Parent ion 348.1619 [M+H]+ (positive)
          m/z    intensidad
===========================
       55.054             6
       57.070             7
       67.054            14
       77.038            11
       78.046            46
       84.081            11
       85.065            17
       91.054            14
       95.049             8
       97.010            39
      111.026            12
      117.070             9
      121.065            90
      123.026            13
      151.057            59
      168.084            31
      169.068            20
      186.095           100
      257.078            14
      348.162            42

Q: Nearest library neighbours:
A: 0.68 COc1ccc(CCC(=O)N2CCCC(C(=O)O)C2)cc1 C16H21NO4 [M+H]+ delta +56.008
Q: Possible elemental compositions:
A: C11H21N7O6 (-2.0 ppm), C19H25NO3S (-2.6 ppm), C17H19F2N5O (-3.3 ppm); 26 CHNOPSFCl formulas within 5 ppm
Q: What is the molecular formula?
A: C19H25NO3S
Q: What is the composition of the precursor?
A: C19H26NO3S+
Q: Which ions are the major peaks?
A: 186.095 C9H16NOS+; 169.068 C9H13OS+; 168.084 C9H14NS+; 151.057 C9H11S+; 121.065 C8H9O+; 97.010 C5H5S+; 85.065 C5H9O+; 78.046 C6H6+
Q: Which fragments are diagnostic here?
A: 121.065 = methoxybenzyl; 91.054 = benzyl/tropylium
Q: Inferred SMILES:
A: COc1ccc(CCC(=O)NCCC(CCO)c2cccs2)cc1
Q: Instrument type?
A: Orbitrap ID-X, MSn scans merged into one pseudo-MS2
Q: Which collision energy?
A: stepped or merged NCE 20/30/40/60
